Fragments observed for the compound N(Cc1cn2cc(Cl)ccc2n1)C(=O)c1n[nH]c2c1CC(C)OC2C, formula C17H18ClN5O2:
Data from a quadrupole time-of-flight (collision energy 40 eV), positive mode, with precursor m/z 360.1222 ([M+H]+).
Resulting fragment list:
135.0556 = 4; 139.0063 = 9; 165.0219 = 100; 179.0819 = 7
